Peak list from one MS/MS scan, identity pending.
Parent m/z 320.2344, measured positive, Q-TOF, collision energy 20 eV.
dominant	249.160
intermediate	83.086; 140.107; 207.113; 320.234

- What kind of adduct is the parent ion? [M+H]+
- MONOISOTOPIC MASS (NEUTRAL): 319.2260
- Precursor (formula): C18H30N3O2+
- Assign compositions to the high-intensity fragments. 249.160 C14H21N2O2+; 207.113 C11H15N2O2+; 140.107 C8H14NO+; 83.086 C6H11+
- m/z 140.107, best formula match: C8H14NO+
- Neutral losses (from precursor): C4H9N (pyrrolidine) to 249.160
- Which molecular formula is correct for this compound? C18H29N3O2
- how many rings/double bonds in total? 6
- Functional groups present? tertiary amine; urea; pyrrolidine; furan
- Please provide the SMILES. CN(CC1CCCC1)C(=O)NCC(c1ccco1)N1CCCC1
